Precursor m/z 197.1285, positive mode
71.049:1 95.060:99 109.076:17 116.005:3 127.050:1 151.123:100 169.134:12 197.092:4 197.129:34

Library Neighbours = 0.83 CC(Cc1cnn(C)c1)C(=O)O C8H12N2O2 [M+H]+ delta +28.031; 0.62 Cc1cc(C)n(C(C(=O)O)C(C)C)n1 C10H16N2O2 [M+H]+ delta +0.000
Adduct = [M+H]+
Formula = C10H16N2O2
Fragments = 169.134 C9H17N2O+, 151.123 C9H15N2+, 95.060 C5H7N2+
Groups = carboxylic acid; pyrazole
Smiles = CC(C)(C)Cc1cn[nH]c1CC(=O)O
Name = 2-[4-(2,2-dimethylpropyl)-1H-pyrazol-3-yl]acetic acid
Instrument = Orbitrap ID-X
Collision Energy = NCE 20%
